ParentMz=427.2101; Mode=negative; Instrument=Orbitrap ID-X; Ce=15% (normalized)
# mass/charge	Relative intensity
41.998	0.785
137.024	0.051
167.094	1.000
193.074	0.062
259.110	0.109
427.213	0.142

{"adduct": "[M-H]-", "neutral_mass": "428.2172", "formula": "C21H28N6O4", "fragments": "259.110 C14H15N2O3-, 167.094 C7H11N4O-, 41.998 CNO-", "diagnostic_ions": "41.998 = cyanate", "groups": "amide; urea; benzene ring; pyrazole", "smiles": "CNC(=O)Cn1nc(NC(=O)NC(C)c2ccc(OCC(=O)NC3CC3)cc2)cc1C"}
